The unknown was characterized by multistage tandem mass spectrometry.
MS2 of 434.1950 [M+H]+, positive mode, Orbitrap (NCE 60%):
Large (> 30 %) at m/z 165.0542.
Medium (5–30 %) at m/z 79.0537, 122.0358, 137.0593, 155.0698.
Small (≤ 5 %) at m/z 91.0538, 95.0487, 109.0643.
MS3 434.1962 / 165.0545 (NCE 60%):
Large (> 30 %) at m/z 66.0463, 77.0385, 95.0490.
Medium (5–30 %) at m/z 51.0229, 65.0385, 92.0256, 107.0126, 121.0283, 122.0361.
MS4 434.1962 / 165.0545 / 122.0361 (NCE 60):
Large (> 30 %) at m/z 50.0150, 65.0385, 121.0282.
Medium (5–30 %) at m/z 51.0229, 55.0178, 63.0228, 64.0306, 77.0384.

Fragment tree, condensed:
C26H28NO5+, minus C17H19NO2 gives C9H9O3+, minus C2H3O gives C7H6O2+
Question: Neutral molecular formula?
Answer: C26H27NO5
Question: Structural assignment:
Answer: COc1ccc(C(=O)N2CCc3cc(OC)c(OC)cc3C2c2ccccc2)cc1OC
